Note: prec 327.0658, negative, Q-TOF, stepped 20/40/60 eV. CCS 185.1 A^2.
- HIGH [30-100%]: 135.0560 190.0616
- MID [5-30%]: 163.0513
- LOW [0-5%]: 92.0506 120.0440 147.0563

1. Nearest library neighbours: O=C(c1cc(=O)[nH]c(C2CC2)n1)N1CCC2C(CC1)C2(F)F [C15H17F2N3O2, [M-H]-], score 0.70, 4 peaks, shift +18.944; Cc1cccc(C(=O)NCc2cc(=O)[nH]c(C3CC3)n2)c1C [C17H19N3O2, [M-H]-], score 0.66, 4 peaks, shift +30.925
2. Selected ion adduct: [M-H]-
3. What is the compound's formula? C16H13ClN4O2
4. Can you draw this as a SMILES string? Cc1ccc(C(=O)NCc2nc(-c3cccc(Cl)c3)no2)cn1
